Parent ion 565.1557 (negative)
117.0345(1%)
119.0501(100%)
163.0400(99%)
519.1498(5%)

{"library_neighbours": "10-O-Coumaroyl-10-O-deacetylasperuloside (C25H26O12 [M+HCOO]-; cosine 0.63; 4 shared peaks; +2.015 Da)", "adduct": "[M+HCOO]-", "neutral_mass": "520.1581", "candidate_formulas": "C19H26F6N4O4S (-0.8 ppm), C25H28O12 (-1.1 ppm), C16H33ClF4N4O4S2 (+1.4 ppm), C16H30F2N6O7S2 (-2.0 ppm), C28H21FN8S (-3.6 ppm); 256 CHNOPSFCl formulas within 5 ppm", "formula": "C25H28O12", "groups": "carboxylic acid, ester, alcohol, methoxy, glycoside, benzene ring", "smiles": "C(=O)(OCC1OC(Oc2ccccc2C=CC(=O)O)C(O)C(O)C1O)c1cc(OC)c(OC)c(OC)c1", "instrument": "Orbitrap ID-X", "collision_energy": "merged NCE 15/20/60"}
